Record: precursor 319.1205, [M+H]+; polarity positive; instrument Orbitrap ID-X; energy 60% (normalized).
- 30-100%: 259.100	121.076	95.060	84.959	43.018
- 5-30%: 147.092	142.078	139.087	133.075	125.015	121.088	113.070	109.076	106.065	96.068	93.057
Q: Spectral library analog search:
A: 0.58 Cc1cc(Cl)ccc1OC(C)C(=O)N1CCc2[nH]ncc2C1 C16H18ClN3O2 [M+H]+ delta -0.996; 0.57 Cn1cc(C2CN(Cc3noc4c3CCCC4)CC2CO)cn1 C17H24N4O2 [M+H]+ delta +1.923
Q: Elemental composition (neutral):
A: C17H19ClN2O2
Q: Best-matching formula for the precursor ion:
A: C17H20ClN2O2+
Q: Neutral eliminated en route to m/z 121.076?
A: C10H11ClO2
Q: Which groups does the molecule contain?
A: ketone; alcohol; benzene ring; pyrazole; aryl chloride
Q: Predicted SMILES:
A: CC(=O)C1C(c2ccc(Cl)cc2)c2c(n[nH]c2C)CC1(C)O
